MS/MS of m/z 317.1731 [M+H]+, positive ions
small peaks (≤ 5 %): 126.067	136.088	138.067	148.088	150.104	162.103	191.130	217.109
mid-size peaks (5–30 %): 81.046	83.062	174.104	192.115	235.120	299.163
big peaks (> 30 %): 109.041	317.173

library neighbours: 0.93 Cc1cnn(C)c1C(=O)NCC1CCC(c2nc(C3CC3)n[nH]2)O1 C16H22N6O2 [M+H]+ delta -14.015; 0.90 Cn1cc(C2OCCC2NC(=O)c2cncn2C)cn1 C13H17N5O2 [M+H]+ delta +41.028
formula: C15H20N6O2
fragments: 299.163 C15H19N6O+, 235.120 C11H15N4O2+, 192.115 C10H14N3O+, 174.104 C10H12N3+, 138.067 C6H8N3O+, 109.041 C5H5N2O+, 83.062 C4H7N2+, 81.046 C4H5N2+
smiles: O=C(NCC1CCC(c2nc(C3CC3)n[nH]2)O1)c1cncn1C
instrument: Bruker timsTOF Pro 2
collision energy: stepped 20/40/60 eV
